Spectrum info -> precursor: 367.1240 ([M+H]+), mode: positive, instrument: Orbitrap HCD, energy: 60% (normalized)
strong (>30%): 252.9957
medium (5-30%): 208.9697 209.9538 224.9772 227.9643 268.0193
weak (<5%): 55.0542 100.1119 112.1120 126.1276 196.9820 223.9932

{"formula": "C18H23ClN2O2S", "smiles": "COc1c(C(=O)NCCN2CCCCC2C)sc2cc(Cl)ccc12"}
